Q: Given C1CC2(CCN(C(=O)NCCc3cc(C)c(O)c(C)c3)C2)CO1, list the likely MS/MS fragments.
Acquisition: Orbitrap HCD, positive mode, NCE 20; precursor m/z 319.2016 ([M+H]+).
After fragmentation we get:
'93.070': 6
'111.080': 15
'124.076': 2
'126.055': 6
'126.091': 4
'128.107': 31
'136.076': 2
'149.096': 85
'154.086': 100
'168.102': 5
'171.113': 5
'319.201': 98
